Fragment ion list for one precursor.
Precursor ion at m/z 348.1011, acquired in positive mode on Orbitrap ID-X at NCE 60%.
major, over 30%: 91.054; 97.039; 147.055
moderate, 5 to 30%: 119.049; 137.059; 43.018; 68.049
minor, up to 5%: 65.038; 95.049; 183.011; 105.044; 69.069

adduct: [M+H]+
formula: C16H17N3O4S
smiles: CC(=O)c1ccc(S(=O)(=O)N2CCC(Oc3ncccn3)C2)cc1
